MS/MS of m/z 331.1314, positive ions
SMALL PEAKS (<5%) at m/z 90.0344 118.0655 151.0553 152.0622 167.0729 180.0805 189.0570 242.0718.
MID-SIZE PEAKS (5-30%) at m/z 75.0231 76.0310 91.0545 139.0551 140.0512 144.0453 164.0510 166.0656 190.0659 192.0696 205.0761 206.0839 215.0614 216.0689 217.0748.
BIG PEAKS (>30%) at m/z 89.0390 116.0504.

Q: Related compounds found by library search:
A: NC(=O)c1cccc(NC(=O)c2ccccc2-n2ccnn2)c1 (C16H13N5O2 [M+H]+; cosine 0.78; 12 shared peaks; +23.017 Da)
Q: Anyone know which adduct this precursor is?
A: [M+H]+
Q: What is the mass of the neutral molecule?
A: 330.1229
Q: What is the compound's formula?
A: C18H14N6O
Q: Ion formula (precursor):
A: C18H15N6O+
Q: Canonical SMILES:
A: O=C(Nc1cccc(-n2cccn2)c1)c1cccc(-n2ccnn2)c1
Q: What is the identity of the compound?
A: N-[3-(1H-pyrazol-1-yl)phenyl]-3-(1H-1,2,3-triazol-1-yl)benzamide
Q: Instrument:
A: Bruker timsTOF Pro 2
Q: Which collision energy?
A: 60 eV
Q: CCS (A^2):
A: 169.7
